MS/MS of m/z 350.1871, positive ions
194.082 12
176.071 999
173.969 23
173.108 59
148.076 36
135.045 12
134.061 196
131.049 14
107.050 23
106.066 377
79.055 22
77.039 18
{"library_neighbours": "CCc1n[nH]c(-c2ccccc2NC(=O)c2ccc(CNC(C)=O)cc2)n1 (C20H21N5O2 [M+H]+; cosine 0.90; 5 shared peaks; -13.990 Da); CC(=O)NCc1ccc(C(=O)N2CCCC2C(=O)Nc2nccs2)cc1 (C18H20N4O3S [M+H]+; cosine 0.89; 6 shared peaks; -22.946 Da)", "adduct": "[M+H]+", "formula": "C21H23N3O2", "groups": "amide, aniline nitrogen, benzene ring", "smiles": "C1CC1N1CCN(C(=O)c2cccc(CNC(C)=O)c2)c2ccccc21", "instrument": "Bruker timsTOF Pro 2", "collision_energy": "40 eV", "ccs": "177.6"}
